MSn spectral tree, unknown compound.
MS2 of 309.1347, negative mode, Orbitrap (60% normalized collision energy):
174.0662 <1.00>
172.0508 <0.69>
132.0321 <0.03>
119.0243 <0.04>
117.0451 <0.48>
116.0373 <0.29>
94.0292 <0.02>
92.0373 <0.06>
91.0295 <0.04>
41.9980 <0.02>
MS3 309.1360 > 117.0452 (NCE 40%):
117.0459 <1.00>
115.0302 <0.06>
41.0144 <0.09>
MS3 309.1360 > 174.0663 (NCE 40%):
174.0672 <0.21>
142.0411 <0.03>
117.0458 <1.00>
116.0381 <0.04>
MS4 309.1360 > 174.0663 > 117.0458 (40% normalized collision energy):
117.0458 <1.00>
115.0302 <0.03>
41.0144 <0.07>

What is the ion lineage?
C17H17N4O2- -(C10H12N2O2)-> C7H5N2-
C17H17N4O2- -(C8H9NO)-> C9H8N3O- -(C2H3NO)-> C7H5N2-
- Which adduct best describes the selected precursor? [M-H]-
- Identify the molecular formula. C17H18N4O2
- SMILES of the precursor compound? CCOc1ncccc1CN(C)C(=O)c1ccc2nc[nH]c2c1
- Exam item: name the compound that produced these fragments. N-[(2-ETHOXYPYRIDIN-3-YL)METHYL]-N-METHYL-1H-1,3-BENZODIAZOLE-5-CARBOXAMIDE
